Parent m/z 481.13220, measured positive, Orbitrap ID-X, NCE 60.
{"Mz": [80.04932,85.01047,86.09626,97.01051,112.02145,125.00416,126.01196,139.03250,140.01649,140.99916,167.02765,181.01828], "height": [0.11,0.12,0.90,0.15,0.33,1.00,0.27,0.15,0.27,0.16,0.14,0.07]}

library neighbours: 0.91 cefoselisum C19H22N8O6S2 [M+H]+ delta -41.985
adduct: [M]+
formula: C19H25N6O5S2+
fragments: 125.00416 C4H3N3S+, 112.02145 C5H6NS+, 86.09626 C5H12N+
smiles: CON=C(C(=O)NC1C(=O)N2C(C(=O)O)=C(C[N+]3(C)CCCC3)CSC12)c1csc(N)n1
name: cefepime
